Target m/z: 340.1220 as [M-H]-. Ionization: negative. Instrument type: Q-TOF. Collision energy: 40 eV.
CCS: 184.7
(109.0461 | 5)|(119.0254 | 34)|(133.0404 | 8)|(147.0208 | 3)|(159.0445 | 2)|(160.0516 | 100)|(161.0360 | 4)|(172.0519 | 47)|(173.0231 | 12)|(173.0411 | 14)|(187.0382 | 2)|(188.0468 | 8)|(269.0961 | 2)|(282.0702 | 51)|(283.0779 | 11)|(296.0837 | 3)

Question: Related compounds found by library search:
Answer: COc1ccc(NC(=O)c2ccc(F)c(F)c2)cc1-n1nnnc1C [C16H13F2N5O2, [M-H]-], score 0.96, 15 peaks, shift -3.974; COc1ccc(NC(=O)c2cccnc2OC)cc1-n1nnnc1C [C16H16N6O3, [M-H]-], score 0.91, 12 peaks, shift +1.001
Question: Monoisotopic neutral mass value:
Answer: 341.1288
Question: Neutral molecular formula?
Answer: C17H16FN5O2
Question: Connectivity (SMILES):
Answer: COc1ccc(NC(=O)c2ccc(C)c(F)c2)cc1-n1nnnc1C
